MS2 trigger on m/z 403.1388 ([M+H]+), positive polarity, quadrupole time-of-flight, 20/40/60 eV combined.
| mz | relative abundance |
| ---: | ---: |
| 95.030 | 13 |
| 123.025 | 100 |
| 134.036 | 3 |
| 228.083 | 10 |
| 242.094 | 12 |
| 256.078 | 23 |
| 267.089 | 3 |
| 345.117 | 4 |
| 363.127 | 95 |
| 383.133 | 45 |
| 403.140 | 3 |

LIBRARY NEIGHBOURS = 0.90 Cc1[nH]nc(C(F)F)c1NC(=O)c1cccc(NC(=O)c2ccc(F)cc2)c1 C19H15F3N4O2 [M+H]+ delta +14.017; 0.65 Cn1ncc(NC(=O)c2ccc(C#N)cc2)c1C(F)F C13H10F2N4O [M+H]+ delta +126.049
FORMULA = C20H17F3N4O2
FRAGMENTS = 383.133 C20H17F2N4O2+; 363.127 C20H16FN4O2+; 256.078 C15H11FNO2+; 242.094 C13H12N3O2+
GROUPS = amide; benzene ring; pyrazole; aryl fluoride
SMILES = Cc1ccc(C(=O)Nc2c(C(F)F)n[nH]c2C)cc1NC(=O)c1ccccc1F
